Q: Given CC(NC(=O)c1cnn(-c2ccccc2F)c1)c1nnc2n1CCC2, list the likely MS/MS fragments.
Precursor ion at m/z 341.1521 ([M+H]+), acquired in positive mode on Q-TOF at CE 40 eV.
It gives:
big peaks [> 30 %] | 189.046
mid-size peaks [5–30 %] | 110.072	136.087
small peaks [≤ 5 %] | 108.056
CCS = 187.7
